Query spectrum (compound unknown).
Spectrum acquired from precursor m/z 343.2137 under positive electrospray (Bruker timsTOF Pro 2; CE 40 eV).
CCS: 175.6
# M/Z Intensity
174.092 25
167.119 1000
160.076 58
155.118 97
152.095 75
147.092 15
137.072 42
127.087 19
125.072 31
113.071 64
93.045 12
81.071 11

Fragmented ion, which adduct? [M+H]+. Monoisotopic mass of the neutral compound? 342.2056. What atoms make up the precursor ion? C19H27N4O2+. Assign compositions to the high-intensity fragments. 167.119 C9H15N2O+; 160.076 C10H10NO+; 155.118 C8H15N2O+; 152.095 C8H12N2O+; 137.072 C7H9N2O+; 125.072 C6H9N2O+; 113.071 C5H9N2O+. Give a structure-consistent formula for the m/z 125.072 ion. C6H9N2O+. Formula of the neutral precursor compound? C19H26N4O2. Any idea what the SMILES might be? COc1c(CNC2CC(=O)N(c3ccccc3)C2)c(C(C)C)nn1C. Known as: 4-({[5-methoxy-1-methyl-3-(propan-2-yl)-1H-pyrazol-4-yl]methyl}amino)-1-phenylpyrrolidin-2-one.
